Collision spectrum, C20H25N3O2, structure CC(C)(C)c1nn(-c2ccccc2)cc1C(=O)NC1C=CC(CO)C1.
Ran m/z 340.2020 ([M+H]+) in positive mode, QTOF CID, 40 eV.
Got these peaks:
>30%: [227.119 [C14H15N2O+] 244.145 [C14H18N3O+]]
5-30%: [77.040 [C6H5+] 79.056 [C6H7+] 144.045 145.077 [C9H9N2+] 171.056 [C10H7N2O+] 188.083 [C10H10N3O+] 201.140 [C13H17N2+] 211.088 [C13H11N2O+] 340.203 [C20H26N3O2+]]
<5%: [184.100 [C12H12N2+] 185.072 [C11H9N2O+] 209.108 [C14H13N2+]]
